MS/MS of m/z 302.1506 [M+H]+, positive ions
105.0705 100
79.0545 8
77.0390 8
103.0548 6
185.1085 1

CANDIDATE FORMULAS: C16H19N3O3 (+2.3 ppm), C10H24ClN3O5 (+9.5 ppm), C11H17F2N7O (-9.8 ppm); 30 CHNOPSFCl formulas within 10 ppm
FORMULA: C16H19N3O3
FRAGMENTS: 105.0705 C8H9+, 79.0545 C6H7+, 77.0390 C6H5+
DIAGNOSTIC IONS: 77.0390 = phenyl
RDBE: 9
GROUPS: ester; amide; methoxy; benzene ring; pyrazole
SMILES: COC(=O)CN(Cc1ccccc1C)C(=O)Cn1cccn1
INSTRUMENT: Bruker timsTOF Pro 2
COLLISION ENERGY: 40 eV
CCS: 167.9
